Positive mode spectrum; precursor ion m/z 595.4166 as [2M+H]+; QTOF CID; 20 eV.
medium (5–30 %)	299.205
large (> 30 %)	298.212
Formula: C15H27N3O3.
